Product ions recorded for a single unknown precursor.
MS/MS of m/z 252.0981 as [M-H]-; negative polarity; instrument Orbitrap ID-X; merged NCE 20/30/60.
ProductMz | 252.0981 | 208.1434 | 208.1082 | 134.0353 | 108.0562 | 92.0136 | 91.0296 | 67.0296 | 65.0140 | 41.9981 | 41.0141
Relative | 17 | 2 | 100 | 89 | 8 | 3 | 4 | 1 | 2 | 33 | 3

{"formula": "C11H15N3O4", "smiles": "Cc1nc(NC(=O)OC(C)(C)C)ncc1C(=O)O"}
